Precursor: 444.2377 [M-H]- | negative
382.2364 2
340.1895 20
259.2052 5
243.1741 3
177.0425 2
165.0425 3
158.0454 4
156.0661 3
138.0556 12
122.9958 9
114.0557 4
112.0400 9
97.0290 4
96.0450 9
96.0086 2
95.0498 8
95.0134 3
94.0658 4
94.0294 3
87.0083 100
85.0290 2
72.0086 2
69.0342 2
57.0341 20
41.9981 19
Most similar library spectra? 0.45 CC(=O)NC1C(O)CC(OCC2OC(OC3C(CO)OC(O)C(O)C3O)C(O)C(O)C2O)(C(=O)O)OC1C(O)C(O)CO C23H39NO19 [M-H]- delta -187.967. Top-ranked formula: C25H35NO6. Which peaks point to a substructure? 41.9981 = cyanate. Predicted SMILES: CC=C(C)C1C=CC2CC(C)CC(C)C2C1C(O)=C1C(=O)NC(CC(C)(O)C(=O)O)C1=O. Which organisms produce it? Chaetomium globosum. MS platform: Orbitrap ID-X. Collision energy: 60% (normalized).
